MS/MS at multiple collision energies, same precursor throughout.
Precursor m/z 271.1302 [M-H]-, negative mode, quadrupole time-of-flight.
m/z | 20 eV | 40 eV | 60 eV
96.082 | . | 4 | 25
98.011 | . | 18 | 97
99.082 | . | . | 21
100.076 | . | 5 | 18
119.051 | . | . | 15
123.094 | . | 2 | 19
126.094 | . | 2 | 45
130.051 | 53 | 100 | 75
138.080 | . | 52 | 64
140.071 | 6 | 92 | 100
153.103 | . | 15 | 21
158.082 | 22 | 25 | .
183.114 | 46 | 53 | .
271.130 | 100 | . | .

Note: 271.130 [C12H19N2O5-] is the top peak at low CE, replaced by 140.071 [C7H10NO2-] once the energy is high.
Formula: C12H20N2O5
Smiles: C(=O)(NCC(=O)N1CCOC(C(=O)O)C1)C(C)(C)C
